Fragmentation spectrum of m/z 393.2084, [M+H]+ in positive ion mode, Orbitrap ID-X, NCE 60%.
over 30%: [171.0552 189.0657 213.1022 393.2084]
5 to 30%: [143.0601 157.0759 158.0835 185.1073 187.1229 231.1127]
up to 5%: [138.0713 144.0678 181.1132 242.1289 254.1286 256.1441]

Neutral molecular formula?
C23H25FN4O
Structure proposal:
CCCn1cc(-c2ccncc2)cc1C(=O)N1CCN(c2ccc(F)cc2)CC1
Title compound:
1-(4-FLUOROPHENYL)-4-[1-PROPYL-4-(PYRIDIN-4-YL)-1H-PYRROLE-2-CARBONYL]PIPERAZINE
